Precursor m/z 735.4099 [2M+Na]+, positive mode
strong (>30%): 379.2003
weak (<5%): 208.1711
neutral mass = 356.2100
formula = C21H28N2O3
fragments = 379.2003 C21H28N2NaO3+
smiles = COc1cc(C#N)ccc1OCCCC(=O)N1CCCC2CCCCC21
instrument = Bruker timsTOF Pro 2
collision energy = 40 eV
ccs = 270.6
